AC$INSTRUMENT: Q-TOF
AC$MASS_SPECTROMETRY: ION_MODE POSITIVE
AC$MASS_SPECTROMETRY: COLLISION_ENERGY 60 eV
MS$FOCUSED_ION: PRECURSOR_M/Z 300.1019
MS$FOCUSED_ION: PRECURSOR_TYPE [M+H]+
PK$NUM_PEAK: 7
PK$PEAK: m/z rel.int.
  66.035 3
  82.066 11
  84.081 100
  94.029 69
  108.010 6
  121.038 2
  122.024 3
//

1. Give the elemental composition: C12H17N3O4S
2. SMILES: CS(=O)(=O)N1CCC(NC(=O)c2ncccc2O)CC1
